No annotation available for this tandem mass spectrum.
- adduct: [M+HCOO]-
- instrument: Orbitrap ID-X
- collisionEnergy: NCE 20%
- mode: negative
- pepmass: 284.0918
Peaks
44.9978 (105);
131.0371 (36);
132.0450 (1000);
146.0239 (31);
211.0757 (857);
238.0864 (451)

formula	C15H13NO2
smiles	N#CC(Cc1ccc(O)cc1)c1ccc(O)cc1
